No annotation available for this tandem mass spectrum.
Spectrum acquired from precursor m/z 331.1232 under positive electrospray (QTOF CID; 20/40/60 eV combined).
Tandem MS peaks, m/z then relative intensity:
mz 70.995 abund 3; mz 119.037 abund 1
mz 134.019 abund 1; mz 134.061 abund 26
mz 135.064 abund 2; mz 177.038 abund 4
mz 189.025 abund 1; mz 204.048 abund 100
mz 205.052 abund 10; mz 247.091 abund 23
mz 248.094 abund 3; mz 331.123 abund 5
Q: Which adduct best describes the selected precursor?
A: [M+H]+
Q: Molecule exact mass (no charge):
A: 330.1150
Q: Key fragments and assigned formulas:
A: 247.091 C13H15N2OS+; 204.048 C11H10NOS+
Q: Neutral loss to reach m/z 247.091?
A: C3H4N2O
Q: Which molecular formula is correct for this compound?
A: C16H18N4O2S
Q: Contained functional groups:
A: methoxy; tertiary amine; benzene ring; thiazole
Q: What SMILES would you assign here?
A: COc1ccc(-c2nc(CN(C)Cc3noc(C)n3)cs2)cc1
